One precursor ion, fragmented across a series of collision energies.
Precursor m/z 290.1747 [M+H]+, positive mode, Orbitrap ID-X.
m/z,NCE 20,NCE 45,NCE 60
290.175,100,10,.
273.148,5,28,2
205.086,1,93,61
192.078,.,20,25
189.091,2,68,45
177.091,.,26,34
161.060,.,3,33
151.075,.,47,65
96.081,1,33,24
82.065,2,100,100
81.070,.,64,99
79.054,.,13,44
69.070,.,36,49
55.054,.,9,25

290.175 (C17H24NO3+) rules the low-energy spectrum, and 82.065 (C5H8N+) rules the high-energy one.
Fragments	273.148 C17H21O3+, 205.086 C12H13O3+, 192.078 C11H12O3+, 189.091 C12H13O2+, 177.091 C11H13O2+, 161.060 C10H9O2+, 151.075 C9H11O2+, 96.081 C6H10N+
Formula	C17H23NO3
Class	Indanones
Smiles	COc1cc2c(cc1OC)C(=O)C(CC1CCNCC1)C2
